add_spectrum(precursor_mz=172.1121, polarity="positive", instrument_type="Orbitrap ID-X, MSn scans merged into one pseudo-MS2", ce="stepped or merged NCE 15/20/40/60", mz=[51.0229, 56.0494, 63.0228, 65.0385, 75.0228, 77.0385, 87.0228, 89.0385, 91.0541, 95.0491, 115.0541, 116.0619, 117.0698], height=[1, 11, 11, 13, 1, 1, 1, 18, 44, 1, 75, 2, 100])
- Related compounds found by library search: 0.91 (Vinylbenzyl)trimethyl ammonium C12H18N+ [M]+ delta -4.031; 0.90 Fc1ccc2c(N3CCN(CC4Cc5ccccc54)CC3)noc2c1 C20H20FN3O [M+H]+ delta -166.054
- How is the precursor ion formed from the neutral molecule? [M+H]+
- Candidate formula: C12H13N
- What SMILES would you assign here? C#CCNC1CCc2ccccc21
- Substance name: rasagiline
